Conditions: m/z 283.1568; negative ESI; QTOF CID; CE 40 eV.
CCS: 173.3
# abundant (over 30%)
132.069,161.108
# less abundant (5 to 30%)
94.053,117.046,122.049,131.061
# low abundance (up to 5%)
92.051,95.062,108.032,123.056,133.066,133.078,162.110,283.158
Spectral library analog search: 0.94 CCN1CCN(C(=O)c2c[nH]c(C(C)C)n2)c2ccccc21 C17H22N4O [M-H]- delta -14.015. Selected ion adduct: [M-H]-. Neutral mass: 284.1637. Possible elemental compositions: C16H20N4O (+1.3 ppm), C16H28S2 (+2.9 ppm), C15H24O5 (+6.0 ppm), C11H26FN2O3P (-8.6 ppm), C12H26ClFN2O2 (-9.2 ppm); 17 CHNOPSFCl formulas within 10 ppm. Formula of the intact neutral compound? C16H20N4O. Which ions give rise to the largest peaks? 161.108 C10H13N2-, 132.069 C8H8N2-, 131.061 C8H7N2-, 123.056 C6H7N2O-, 122.049 C6H6N2O-, 108.032 C5H4N2O-, 95.062 C5H7N2-, 94.053 C5H6N2-. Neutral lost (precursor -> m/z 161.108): C6H6N2O. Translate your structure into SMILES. CCc1nc(C(=O)N2CCN(CC)c3ccccc32)c[nH]1.
